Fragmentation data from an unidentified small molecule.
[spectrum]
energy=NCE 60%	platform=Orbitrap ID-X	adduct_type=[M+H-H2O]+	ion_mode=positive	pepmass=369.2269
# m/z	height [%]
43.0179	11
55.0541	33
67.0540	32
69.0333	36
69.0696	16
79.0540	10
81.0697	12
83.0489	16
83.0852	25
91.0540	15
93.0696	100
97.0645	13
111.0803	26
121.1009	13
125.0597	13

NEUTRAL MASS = 386.2305
PRECURSOR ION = C20H33O6+
FRAGMENTS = 93.0696 C7H9+, 69.0333 C4H5O+, 55.0541 C4H7+
FORMULA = C20H34O7
RDBE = 4
CLASS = Carboxylic acids and derivatives / Dicarboxylic acids and derivatives
GROUPS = carboxylic acid; ester; alcohol
SMILES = CC(O)CC1CCC(C(C)C(=O)OC(C)CC2CCC(C(C)C(=O)O)O2)O1
